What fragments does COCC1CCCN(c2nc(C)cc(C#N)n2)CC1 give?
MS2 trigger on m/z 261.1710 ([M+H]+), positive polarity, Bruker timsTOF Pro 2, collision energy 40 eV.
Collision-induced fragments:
```
(91.0300,40) C5H3N2+
(93.0451,31) C5H5N2+
(95.0862,31) C7H11+
(105.0455,103) C6H5N2+
(118.0408,96) C6H4N3+
(119.0610,28) C7H7N2+
(120.0567,100) C6H6N3+
(134.0722,76) C7H8N3+
(135.0676,92) C6H7N4+
(145.0523,25) C7H5N4+
(147.0673,702) C7H7N4+
(159.0671,33) C8H7N4+
(161.0828,999) C8H9N4+
(172.0748,28)
(173.0828,247) C9H9N4+
(185.0825,36) C10H9N4+
(187.0983,199) C10H11N4+
(201.1142,89) C11H13N4+
(229.1453,78) C13H17N4+
```
Collision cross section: 162.8
